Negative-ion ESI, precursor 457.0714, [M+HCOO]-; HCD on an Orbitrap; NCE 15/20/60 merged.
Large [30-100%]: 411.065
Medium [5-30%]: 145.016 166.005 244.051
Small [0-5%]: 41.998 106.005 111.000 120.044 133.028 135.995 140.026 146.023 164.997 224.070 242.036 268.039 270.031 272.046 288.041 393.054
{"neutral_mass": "412.0745", "precursor_ion": "C23H19Cl2N2O4-", "fragments": "411.065 C22H17Cl2N2O2-, 166.005 C8H5ClNO-, 145.016 C8H3NO2-", "neutral_losses": "CH2O2 (formic acid from the adduct) to 411.065", "formula": "C22H18Cl2N2O2", "rdbe": "14", "smiles": "O=C(NCc1ccc(Cl)cc1)c1ccccc1C(=O)NCc1ccc(Cl)cc1"}
